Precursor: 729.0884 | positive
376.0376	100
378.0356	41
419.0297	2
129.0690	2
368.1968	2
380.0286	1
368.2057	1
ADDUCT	[2M+Na]+
NEUTRAL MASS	353.0489
FORMULA	C16H16ClNO4S
FRAGMENTS	376.0376 C16H16ClNNaO4S+
NAME	3-chloro-N-(1,1-dioxo-1lambda6-thiolan-3-yl)-N-[(furan-2-yl)methyl]benzamide
SMILES	O=C(c1cccc(Cl)c1)N(Cc1ccco1)C1CCS(=O)(=O)C1
INSTRUMENT	Bruker timsTOF Pro 2
COLLISION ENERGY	40 eV
CCS	257.1
